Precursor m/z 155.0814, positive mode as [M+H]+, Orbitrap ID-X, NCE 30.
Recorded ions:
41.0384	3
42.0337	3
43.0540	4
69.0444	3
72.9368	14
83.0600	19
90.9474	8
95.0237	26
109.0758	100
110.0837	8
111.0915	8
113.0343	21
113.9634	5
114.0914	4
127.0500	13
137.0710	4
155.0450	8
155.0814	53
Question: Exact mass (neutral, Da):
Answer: 154.0742
Question: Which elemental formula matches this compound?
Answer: C7H10N2O2
Question: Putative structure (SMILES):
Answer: c1nc(C(=O)O)cn1C(C)C
